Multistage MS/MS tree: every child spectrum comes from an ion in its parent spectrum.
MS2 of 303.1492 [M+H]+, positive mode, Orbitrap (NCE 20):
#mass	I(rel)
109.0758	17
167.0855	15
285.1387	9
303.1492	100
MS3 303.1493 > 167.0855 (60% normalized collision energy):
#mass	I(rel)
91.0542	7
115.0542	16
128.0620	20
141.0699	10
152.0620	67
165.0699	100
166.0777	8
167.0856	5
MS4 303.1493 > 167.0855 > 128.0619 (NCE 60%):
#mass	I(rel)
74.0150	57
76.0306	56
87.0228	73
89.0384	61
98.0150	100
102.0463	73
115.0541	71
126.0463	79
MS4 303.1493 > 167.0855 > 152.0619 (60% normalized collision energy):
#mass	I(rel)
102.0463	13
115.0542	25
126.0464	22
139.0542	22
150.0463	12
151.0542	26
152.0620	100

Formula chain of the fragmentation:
C20H19N2O+ -(C7H8N2O)-> C13H11+ -(C3H3)-> C10H8+
C20H19N2O+ -(C7H8N2O)-> C13H11+ -(CH3)-> C12H8+
formula: C20H18N2O
smiles: C(=O)(Cc1ccc(-c2ccccc2)cc1)Nc1ccc(C)cn1
